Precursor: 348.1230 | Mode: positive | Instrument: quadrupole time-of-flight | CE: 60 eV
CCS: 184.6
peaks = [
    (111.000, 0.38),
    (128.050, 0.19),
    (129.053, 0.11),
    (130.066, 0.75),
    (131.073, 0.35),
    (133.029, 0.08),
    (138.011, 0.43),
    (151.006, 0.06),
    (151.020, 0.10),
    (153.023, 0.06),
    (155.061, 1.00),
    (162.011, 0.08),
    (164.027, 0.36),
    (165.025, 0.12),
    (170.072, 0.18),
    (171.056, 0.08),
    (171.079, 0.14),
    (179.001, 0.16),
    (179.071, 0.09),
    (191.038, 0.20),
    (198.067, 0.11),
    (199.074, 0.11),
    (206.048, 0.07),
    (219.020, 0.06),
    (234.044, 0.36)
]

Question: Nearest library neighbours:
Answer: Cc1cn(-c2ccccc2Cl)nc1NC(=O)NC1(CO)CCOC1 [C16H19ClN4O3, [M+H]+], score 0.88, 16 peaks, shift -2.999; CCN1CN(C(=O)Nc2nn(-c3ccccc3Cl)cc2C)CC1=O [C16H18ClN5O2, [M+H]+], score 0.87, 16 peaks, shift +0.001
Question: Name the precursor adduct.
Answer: [M+H]+
Question: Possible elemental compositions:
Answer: C12H19FN5O4P (-0.4 ppm), C16H18ClN5O2 (+2.4 ppm), C15H18N5O3P (+2.9 ppm), C11H19Cl2N9 (+4.8 ppm), C12H24Cl2FN3O3 (-6.2 ppm); 77 CHNOPSFCl formulas within 10 ppm
Question: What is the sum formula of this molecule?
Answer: C16H18ClN5O2
Question: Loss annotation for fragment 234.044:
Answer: C5H10N2O
Question: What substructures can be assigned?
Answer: amide; urea; benzene ring; pyrazole; aryl chloride
Question: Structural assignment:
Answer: C=CCNC(=O)CNC(=O)Nc1nn(-c2ccccc2Cl)cc1C
